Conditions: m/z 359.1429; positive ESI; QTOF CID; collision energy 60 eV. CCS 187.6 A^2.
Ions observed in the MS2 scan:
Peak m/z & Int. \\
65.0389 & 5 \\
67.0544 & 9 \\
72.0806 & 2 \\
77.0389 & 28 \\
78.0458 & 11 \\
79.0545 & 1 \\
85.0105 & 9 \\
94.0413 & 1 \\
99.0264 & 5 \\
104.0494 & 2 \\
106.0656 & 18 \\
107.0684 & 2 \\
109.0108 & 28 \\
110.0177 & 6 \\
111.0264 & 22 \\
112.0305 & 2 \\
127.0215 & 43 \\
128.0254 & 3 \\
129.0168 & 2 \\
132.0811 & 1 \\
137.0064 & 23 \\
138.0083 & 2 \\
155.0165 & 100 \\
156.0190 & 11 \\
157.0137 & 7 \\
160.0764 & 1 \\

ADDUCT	[M+H]+
FORMULA	C19H22N2O3S
SMILES	OC(=O)c1cc(CN(CC)C2CCN(c3ccccc3)C2=O)c(C)s1
NAME	4-{[ethyl(2-oxo-1-phenylpyrrolidin-3-yl)amino]methyl}-5-methylthiophene-2-carboxylic acid
